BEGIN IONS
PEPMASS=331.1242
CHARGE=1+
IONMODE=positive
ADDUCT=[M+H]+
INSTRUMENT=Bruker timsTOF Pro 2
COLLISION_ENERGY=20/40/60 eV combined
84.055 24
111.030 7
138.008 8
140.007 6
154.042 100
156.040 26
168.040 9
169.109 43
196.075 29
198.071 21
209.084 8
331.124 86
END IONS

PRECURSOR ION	C15H24ClN2O2S+
FORMULA	C15H23ClN2O2S
RDBE	5
GROUPS	tertiary amine, aniline nitrogen, benzene ring, piperazine, aryl chloride
SMILES	CC(C)S(=O)(=O)CCN1CCN(c2ccc(Cl)cc2)CC1
